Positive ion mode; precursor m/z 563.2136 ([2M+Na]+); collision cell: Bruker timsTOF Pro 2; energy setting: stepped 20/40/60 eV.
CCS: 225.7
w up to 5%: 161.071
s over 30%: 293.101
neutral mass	270.1117
formula	C14H14N4O2
fragments	293.101 C14H14N4NaO2+
rdbe	10
smiles	Cn1c(=O)n(Cc2noc(C3CC3)n2)c2ccccc21
name	1-[(5-cyclopropyl-1,2,4-oxadiazol-3-yl)methyl]-3-methyl-2,3-dihydro-1H-1,3-benzodiazol-2-one
